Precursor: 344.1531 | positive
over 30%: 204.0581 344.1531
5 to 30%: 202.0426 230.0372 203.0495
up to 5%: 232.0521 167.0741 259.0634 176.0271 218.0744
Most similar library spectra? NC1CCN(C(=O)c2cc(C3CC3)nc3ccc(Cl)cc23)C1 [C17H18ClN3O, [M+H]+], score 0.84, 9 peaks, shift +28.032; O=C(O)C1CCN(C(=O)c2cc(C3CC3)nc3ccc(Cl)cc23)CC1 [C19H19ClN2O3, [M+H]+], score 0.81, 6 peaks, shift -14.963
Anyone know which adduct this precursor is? [M+H]+
Neutral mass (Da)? 343.1451
Neutral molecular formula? C19H22ClN3O
Determine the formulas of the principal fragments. 230.0372 C13H9ClNO+; 204.0581 C12H11ClN+; 202.0426 C12H9ClN+
Best-matching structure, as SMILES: CC1CC(N)CCN1C(=O)c1cc(C2CC2)nc2ccc(Cl)cc12
Compound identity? 1-(6-chloro-2-cyclopropylquinoline-4-carbonyl)-2-methylpiperidin-4-amine
Instrument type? Bruker timsTOF Pro 2
CE: 40 eV
CCS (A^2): 185.9
